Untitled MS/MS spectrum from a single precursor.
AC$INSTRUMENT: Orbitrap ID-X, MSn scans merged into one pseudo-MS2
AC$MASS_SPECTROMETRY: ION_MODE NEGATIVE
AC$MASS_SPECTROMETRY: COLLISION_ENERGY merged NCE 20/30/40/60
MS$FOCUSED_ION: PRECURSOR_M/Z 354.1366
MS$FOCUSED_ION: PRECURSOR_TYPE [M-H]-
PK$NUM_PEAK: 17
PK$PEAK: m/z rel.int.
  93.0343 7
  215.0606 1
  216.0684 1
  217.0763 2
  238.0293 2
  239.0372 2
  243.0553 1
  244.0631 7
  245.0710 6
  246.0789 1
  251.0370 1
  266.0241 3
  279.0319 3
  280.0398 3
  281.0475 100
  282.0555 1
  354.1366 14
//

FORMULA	C20H22ClN3O
GROUPS	phenol, tertiary amine, aniline nitrogen, benzene ring, pyridine, aryl chloride
NAME	amodiaquine
SMILES	CCN(CC)Cc1cc(Nc2ccnc3cc(Cl)ccc23)ccc1O
